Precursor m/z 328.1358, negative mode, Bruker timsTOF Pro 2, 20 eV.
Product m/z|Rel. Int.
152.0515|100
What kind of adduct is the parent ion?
[M-H]-
Which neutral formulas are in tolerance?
C13H28ClNO4S (+1.0 ppm), C19H20FNO3 (+1.1 ppm), C13H29Cl2N3S (-8.7 ppm); 45 CHNOPSFCl formulas within 10 ppm
Which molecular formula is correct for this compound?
C19H20FNO3
Annotated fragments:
152.0515 C8H7FNO-
Assign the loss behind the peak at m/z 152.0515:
C11H12O2
Structure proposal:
CCC(CNC(=O)c1cccc(F)c1C)(C(=O)O)c1ccccc1
